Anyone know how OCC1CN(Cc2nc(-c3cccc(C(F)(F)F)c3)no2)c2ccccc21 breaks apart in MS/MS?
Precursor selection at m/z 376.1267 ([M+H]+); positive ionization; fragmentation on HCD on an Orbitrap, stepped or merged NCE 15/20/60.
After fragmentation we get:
162.0912 | 1000 <C10H12NO+>; 132.0806 | 445 <C9H10N+>;
144.0807 | 157 <C10H10N+>; 117.0571 | 66 <C8H7N+>;
118.0649 | 35 <C8H8N+>; 131.0727 | 33 <C9H9N+>;
130.0651 | 24 <C9H8N+>; 376.1266 | 22 <C19H17F3N3O2+>
